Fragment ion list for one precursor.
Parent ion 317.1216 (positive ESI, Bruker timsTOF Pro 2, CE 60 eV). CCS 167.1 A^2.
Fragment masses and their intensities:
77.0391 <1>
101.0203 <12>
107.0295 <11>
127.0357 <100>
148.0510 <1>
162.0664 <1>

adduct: [M+H]+
neutral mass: 316.1136
fragments: 127.0357 C7H5F2+, 107.0295 C7H4F+
formula: C16H14F2N4O
groups: aniline nitrogen, benzene ring, pyrimidine, aryl fluoride
name: N-cyclopropyl-N-[(2,4-difluorophenyl)methyl]-3-methyl-[1,2]oxazolo[5,4-d]pyrimidin-4-amine
smiles: c1(C)noc2ncnc(N(Cc3ccc(F)cc3F)C3CC3)c12
